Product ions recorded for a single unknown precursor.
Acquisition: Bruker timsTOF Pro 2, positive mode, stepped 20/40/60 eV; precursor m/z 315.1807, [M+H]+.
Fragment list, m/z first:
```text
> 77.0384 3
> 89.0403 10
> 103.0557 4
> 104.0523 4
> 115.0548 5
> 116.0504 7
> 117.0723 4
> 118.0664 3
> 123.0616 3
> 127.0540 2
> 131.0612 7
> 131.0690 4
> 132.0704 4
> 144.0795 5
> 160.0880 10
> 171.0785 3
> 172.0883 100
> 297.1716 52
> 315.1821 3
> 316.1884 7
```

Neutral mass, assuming [M+H]+: 315.1807 - 1.0073 = 314.1734 Da.
Exam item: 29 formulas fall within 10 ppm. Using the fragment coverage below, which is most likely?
C9H26N6O4S -0.6 ppm, 69%
C17H22N4O2 -2.7 ppm, 92%
C8H24FN8O2P -3.1 ppm, 86%
C15H27N2O3P -8.0 ppm, 83%
C20H26OS +9.5 ppm, 79%
Since C17H22N4O2 explains more fragment intensity than any rival, it was chosen (-2.7 ppm, RDBE 9).
MS2 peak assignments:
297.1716 C17H21N4O+, loss of water (H2O)
172.0883 C10H10N3+, loss of C7H13NO2
160.0880 C9H10N3+, loss of C8H13NO2
116.0504 C8H6N+, loss of C9H17N3O2
89.0403 C7H5+, loss of C10H18N4O2
Note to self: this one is Cc1nc(-c2cccc(CNC(=O)C3CCC(O)CC3)c2)n[nH]1, C17H22N4O2.
